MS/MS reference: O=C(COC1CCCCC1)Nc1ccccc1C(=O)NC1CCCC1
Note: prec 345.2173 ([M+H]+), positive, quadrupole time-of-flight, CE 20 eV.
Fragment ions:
#, mass, rel. int. (%)
1, 83.085, 4
2, 86.096, 24
3, 178.050, 100
4, 260.129, 89
